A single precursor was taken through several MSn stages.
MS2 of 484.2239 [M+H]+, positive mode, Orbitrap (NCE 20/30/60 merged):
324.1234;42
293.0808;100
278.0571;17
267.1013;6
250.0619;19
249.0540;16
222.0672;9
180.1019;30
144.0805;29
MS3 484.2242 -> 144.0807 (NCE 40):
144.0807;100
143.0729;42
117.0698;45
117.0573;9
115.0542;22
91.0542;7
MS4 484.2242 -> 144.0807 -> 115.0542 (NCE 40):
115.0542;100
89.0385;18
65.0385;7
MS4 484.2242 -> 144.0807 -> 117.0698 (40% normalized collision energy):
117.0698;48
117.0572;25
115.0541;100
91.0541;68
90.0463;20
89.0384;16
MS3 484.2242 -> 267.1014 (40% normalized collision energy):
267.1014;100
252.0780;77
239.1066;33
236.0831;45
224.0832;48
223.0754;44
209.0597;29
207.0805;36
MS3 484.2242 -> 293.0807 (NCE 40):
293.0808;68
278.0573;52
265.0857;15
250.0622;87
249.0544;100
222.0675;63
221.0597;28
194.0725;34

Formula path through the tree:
C29H30N3O4+ -(C19H20N2O4)-> C10H10N+ -(CH3N)-> C9H7+
C29H30N3O4+ -(C19H20N2O4)-> C10H10N+ -(CHN)-> C9H9+
C29H30N3O4+ -(C12H15N3O)-> C17H15O3+
C29H30N3O4+ -(C11H17N3)-> C18H13O4+
Question: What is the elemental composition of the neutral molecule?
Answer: C29H29N3O4
Question: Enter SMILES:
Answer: COc1ccc(C2C(C(=O)NCCc3c[nH]c4ccccc34)c3ccccc3C(=O)N2C)cc1OC
